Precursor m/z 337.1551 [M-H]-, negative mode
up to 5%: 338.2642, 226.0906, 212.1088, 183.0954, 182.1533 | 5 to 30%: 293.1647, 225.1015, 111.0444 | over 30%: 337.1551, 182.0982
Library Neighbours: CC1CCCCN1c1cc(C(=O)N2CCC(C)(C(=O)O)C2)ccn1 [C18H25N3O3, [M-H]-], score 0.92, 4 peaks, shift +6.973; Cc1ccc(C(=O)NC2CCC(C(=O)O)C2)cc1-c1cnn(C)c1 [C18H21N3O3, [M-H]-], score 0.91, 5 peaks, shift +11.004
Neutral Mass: 338.1630
Candidate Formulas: C20H22N2O3 (-2.0 ppm), C15H25F3N2OS (-4.7 ppm), C13H27N2O6P (+5.0 ppm), C18H21F3N2O (+5.3 ppm), C11H27N6O2PS (-8.9 ppm); 45 CHNOPSFCl formulas within 10 ppm
Formula: C20H22N2O3
Fragments: 293.1647 C19H21N2O-, 225.1015 C14H13N2O-, 212.1088 C14H14NO-, 182.0982 C13H12N-, 111.0444 C6H7O2-
Groups: carboxylic acid, amide, primary amine, benzene ring
Smiles: C1(NC(=O)c2cccc(-c3ccc(CN)cc3)c2)CCC(C(=O)O)C1
Name: rac-(1R,3S)-3-[4'-(aminomethyl)-[1,1'-biphenyl]-3-amido]cyclopentane-1-carboxylic acid
Instrument: Bruker timsTOF Pro 2
Collision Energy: 40 eV
Ccs: 193.1
